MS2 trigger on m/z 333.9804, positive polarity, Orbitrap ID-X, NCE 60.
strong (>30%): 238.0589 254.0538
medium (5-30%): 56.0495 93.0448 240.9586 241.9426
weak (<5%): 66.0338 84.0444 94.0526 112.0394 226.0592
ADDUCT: [M+H]+
FORMULA: C11H7BrF3N3O
PRECURSOR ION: C11H8BrF3N3O+
FRAGMENTS: 254.0538 C11H7F3N3O+; 240.9586 C6H5BrF3N2+; 238.0589 C11H7F3N3+; 93.0448 C5H5N2+; 66.0338 C4H4N+
SMILES: Oc1cccnc1Nc1ncc(C(F)(F)F)cc1Br
